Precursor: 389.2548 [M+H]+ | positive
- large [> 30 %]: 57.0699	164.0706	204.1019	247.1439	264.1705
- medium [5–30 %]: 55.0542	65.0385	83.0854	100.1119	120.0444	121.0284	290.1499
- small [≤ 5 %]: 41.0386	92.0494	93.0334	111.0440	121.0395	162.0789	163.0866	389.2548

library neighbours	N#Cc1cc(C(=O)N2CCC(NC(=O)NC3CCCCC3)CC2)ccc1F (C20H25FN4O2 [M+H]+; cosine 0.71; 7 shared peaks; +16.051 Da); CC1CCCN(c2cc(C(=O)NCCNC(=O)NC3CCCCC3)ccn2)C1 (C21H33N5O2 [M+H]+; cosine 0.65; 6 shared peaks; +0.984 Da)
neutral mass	388.2474
formula	C21H32N4O3
fragments	264.1705 C14H22N3O2+, 247.1439 C14H19N2O2+, 204.1019 C12H14NO2+, 120.0444 C7H6NO+, 57.0699 C4H9+
diagnostic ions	57.0699 = butyl cation
smiles	CC(C)(C)C(=O)Nc1ccc(C(=O)NCCNC(=O)NC2CCCCC2)cc1
instrument	Orbitrap ID-X, MSn scans merged into one pseudo-MS2
collision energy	NCE 15/20/40/60 merged
